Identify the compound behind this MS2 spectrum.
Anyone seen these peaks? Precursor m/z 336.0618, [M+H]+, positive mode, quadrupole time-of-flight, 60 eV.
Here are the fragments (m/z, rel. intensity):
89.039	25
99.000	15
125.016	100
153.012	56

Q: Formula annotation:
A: C14H13ClF3NO3
Q: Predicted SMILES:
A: Cc1ccc(C(=O)N2CCC(C(=O)O)(C(F)(F)F)C2)c(Cl)c1
Q: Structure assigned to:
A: 1-(2-chloro-4-methylbenzoyl)-3-(trifluoromethyl)pyrrolidine-3-carboxylic acid
